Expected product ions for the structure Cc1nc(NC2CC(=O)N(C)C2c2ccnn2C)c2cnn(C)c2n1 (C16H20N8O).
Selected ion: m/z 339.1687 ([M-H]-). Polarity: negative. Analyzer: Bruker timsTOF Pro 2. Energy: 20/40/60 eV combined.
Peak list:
**LARGE** 162.079 [C7H8N5-], 339.170 [C16H19N8O-]
**MEDIUM** 121.052, 147.055 [C8H7N2O-]
**SMALL** 106.028, 132.032, 176.083 [C9H10N3O-]
